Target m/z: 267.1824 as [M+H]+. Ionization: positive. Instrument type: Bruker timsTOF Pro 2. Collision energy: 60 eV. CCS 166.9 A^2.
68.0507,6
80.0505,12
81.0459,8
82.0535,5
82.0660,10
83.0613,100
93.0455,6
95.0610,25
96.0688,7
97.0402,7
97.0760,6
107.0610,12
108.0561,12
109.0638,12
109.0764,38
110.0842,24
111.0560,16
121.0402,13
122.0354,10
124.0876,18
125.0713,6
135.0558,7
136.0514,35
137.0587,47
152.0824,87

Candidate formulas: C11H27N2O3P (-3.0 ppm), C13H22N4O2 (+3.2 ppm), C12H27ClN2O2 (-3.7 ppm), C8H23ClN8 (+6.4 ppm); 7 CHNOPSFCl formulas within 10 ppm
Anyone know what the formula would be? C13H22N4O2
What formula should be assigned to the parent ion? C13H23N4O2+
Annotate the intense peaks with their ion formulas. 152.0824 C7H10N3O+, 136.0514 C6H6N3O+, 124.0876 C6H10N3+, 111.0560 C5H7N2O+, 110.0842 C6H10N2+, 109.0764 C6H9N2+, 95.0610 C5H7N2+, 83.0613 C4H7N2+
Structural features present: urea, pyrazole
In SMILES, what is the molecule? Cc1nn(C)c(C)c1NC(=O)N1CCCOC(C)C1
